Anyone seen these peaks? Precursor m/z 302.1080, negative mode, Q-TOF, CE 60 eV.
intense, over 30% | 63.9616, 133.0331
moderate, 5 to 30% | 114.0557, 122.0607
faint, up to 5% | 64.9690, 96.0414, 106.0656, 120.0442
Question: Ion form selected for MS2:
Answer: [M-H]-
Question: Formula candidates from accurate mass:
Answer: C14H23ClNO2P (-0.7 ppm), C13H21NO5S (+4.1 ppm), C12H24Cl2FNO2 (-5.1 ppm), C13H22ClN3OS (-6.4 ppm); 34 CHNOPSFCl formulas within 10 ppm
Question: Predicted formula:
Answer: C13H21NO5S
Question: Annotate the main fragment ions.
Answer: 133.0331 C5H9O2S-; 122.0607 C7H8NO-; 114.0557 C5H8NO2-; 64.9690 HO2S-; 63.9616 O2S-
Question: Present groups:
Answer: carboxylic acid, amide, sulfone, pyrrolidine
Question: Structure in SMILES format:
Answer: O=C(O)C1CCCN1C(=O)CCS(=O)(=O)C1CCCC1
